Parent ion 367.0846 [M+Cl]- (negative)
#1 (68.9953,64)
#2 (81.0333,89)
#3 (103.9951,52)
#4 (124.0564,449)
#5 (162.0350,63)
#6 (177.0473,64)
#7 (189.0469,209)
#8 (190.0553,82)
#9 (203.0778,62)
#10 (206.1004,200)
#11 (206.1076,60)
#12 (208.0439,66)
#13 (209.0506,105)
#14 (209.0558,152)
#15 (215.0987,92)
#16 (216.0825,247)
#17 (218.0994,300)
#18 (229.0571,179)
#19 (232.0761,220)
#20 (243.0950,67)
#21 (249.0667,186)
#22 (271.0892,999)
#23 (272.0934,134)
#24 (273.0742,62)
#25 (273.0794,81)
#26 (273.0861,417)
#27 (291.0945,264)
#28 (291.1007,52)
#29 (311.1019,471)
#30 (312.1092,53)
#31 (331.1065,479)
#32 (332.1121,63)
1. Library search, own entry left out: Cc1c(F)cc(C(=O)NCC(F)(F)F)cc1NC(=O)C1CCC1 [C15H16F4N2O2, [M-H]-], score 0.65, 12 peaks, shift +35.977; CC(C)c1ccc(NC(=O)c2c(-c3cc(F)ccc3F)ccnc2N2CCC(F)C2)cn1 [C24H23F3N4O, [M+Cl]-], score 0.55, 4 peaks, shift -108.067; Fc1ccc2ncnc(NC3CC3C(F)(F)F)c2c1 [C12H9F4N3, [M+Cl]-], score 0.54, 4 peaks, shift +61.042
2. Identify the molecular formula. C15H16F4N2O2
3. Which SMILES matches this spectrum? Cc1c(F)cc(C(=O)NCC(F)(F)F)cc1NC(=O)C1CC1C
4. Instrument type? Bruker timsTOF Pro 2
5. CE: 40 eV
6. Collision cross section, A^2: 246.0
